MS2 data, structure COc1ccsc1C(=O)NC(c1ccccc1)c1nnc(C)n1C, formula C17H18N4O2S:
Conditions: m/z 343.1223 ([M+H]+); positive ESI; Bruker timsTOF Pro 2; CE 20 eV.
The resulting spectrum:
s, 30-100%: 343.123 [C17H19N4O2S+] 186.103 [C11H12N3+] 141.001 [C6H5O2S+]
m, 5-30%: 246.059 [C13H12NO2S+] 98.072 [C4H8N3+]
w, 0-5%: 229.109 [C12H13N4O+] 142.997
Ion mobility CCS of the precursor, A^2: 180.3
